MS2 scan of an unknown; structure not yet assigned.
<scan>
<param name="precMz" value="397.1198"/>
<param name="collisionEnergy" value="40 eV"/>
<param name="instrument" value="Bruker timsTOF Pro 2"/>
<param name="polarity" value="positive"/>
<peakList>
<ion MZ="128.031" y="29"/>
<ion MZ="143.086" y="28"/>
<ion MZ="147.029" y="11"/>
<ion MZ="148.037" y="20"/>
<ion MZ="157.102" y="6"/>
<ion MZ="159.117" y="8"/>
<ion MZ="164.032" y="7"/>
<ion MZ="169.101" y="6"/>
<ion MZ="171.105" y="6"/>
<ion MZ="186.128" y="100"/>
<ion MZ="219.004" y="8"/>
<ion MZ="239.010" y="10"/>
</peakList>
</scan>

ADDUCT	[M+H]+
FORMULA	C19H19F3N2O2S
SMILES	Cc1cc(C)cc(C2=CCN(S(=O)(=O)c3cccnc3C(F)(F)F)CC2)c1
NAME	3-{[4-(3,5-dimethylphenyl)-1,2,3,6-tetrahydropyridin-1-yl]sulfonyl}-2-(trifluoromethyl)pyridine
